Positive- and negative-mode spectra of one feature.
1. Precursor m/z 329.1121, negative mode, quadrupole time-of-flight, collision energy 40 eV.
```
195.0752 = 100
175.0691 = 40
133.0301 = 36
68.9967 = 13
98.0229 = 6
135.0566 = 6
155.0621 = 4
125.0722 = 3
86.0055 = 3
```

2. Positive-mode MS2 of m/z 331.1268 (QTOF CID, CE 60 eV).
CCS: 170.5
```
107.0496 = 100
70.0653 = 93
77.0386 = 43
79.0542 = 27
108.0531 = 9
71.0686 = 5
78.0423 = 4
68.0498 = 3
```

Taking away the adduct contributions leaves 330.1194 from 329.1121 as [M-H]-; 330.1195 from 331.1268 as [M+H]+.
Question: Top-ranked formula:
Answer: C15H17F3N2O3
Question: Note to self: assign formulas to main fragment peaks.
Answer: from the [M-H]- precursor, 195.0752 C7H10F3N2O-, 175.0691 C7H9F2N2O-, 135.0566 C7H7N2O-, 98.0229 C2H3F3N-, 68.9967 CF3-
Question: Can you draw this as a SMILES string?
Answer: O=C(NCC(F)(F)F)C1CCCN1C(=O)Cc1ccccc1O
